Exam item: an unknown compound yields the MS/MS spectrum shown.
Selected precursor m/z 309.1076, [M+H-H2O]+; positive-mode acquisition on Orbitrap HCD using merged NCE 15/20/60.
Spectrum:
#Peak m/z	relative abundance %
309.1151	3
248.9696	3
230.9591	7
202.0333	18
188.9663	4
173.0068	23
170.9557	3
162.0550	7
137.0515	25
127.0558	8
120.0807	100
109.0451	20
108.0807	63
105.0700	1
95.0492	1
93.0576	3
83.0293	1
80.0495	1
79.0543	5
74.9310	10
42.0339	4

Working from [M+H-H2O]+: M = 309.1076 + 17.0033 = 326.1109 Da.
Accurate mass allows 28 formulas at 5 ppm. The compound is C15H19FN2O3S (+2.6 ppm, 7 rings plus double bonds).
The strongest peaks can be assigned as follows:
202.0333 C8H9FNO2S+, loss of C7H9N
173.0068 C7H6FO2S+, loss of C8H12N2
120.0807 C8H10N+, loss of C7H8FNO2S
109.0451 C7H6F+, loss of C8H12N2O2S; fluorobenzyl
108.0807 C7H10N+, loss of C8H8FNO2S
93.0576 C6H7N+, loss of C9H11FNO2S
79.0543 C6H7+, loss of C9H11FN2O2S
42.0339 C2H4N+, loss of C13H14FNO2S
Identified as Cc1cc(S(=O)(=O)NCCC(O)c2cccn2C)ccc1F (molecular formula C15H19FN2O3S).
